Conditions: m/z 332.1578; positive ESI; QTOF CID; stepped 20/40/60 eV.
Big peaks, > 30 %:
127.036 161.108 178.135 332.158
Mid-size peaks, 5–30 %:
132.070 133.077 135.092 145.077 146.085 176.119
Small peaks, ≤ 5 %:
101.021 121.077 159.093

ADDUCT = [M+H]+
CANDIDATE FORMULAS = C10H26N3O7P (-0.9 ppm), C18H19F2N3O (+2.7 ppm), C13H19F6N3 (+6.7 ppm), C17H21N3O4 (-8.1 ppm); 41 CHNOPSFCl formulas within 10 ppm
FORMULA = C18H19F2N3O
SMILES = Cc1ccnc(C2CCN(C(=O)Cc3ccc(F)c(F)c3)CC2)n1
